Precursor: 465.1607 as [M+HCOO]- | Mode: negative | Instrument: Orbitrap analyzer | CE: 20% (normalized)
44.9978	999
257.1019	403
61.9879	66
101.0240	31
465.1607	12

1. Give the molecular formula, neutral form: C18H28O11
2. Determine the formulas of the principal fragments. 257.1019 C12H17O6-; 101.0240 C4H5O3-; 44.9978 CHO2-
3. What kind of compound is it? Organic oxygen compounds > Organooxygen compounds > Carbohydrates and carbohydrate conjugates
4. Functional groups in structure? ester, alcohol, methoxy, glycoside
5. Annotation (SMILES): COC(=O)C1=COC(OC2OC(CO)C(O)C(O)C2O)C2C(C)OC(OC)CC12
6. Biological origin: Cornus officinalis, Sarracenia purpurea, Sarracenia alata
